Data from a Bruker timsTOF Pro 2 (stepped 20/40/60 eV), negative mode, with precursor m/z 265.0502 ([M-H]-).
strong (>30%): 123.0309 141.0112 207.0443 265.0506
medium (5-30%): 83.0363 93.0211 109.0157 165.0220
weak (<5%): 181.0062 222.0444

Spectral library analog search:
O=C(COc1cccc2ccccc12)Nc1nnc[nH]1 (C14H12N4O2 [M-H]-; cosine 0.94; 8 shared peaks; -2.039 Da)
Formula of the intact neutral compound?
C11H11ClN4O2
Structure, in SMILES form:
c1(Cl)ccc(OCC(=O)Nc2nnc[nH]2)cc1C
Q: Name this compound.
2-(4-chloro-3-methylphenoxy)-N-(4H-1,2,4-triazol-3-yl)acetamide
